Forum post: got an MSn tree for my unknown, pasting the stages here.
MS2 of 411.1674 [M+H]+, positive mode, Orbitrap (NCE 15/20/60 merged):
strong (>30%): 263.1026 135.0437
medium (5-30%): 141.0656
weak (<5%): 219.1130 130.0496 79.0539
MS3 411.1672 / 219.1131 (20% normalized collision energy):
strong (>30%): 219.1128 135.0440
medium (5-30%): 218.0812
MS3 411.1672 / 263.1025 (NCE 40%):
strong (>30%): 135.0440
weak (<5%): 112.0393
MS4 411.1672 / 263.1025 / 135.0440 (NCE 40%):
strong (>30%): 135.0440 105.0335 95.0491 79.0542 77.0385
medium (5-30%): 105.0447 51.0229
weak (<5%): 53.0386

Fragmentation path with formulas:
C21H23N4O5+, minus C9H8N2O3 gives C12H15N2O2+
C21H23N4O5+, minus C8H8N2O gives C13H15N2O4+, minus C5H8N2O2 gives C8H7O2+
{"formula": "C21H22N4O5", "smiles": "O=C(CCCNC(=O)N1CC(=O)Nc2ccccc21)NCc1ccc2c(c1)OCO2"}
